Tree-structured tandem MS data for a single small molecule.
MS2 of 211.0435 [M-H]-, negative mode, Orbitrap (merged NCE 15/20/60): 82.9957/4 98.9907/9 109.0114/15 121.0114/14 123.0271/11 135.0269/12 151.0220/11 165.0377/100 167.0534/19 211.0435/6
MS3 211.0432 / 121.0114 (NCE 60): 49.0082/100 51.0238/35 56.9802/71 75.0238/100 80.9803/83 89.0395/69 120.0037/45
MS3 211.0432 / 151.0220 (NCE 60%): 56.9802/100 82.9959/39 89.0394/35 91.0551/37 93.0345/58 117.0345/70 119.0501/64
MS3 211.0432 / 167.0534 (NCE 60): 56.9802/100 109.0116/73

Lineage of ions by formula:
C10H11O3S-, minus C3H6O3 gives C7H5S-
C10H11O3S-, minus C2H4O2 gives C8H7OS-
C10H11O3S-, minus CO2 gives C9H11OS-
{"formula": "C10H12O3S", "smiles": "O=C(O)C1(c2cccs2)CCOCC1"}
